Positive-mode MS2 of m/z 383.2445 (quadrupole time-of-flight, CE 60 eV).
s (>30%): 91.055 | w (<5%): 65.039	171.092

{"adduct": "[M+H]+", "neutral_mass": "382.2369", "candidate_formulas": "C22H30N4O2 (+0.9 ppm), C21H35ClN2O2 (-3.9 ppm), C16H35ClN4O4 (+6.6 ppm); 42 CHNOPSFCl formulas within 10 ppm", "formula": "C22H30N4O2", "fragments": "91.055 C7H7+", "smiles": "CN(Cc1cnn(Cc2ccccc2)c1)C(=O)C1CCCN1C(=O)C(C)(C)C"}
